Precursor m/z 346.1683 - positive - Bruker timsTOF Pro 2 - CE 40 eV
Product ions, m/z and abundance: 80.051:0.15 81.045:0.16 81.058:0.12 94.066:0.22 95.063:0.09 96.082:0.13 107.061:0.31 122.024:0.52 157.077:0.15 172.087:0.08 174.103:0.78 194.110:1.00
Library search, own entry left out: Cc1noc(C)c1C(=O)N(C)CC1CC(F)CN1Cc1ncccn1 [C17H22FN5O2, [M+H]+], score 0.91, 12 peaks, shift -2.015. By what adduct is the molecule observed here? [M+H]+. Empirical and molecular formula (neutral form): C17H20FN5O2. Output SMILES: O=C(c1ccc(O)nc1)N(C)CC1CC(F)CN1Cc1ncccn1.
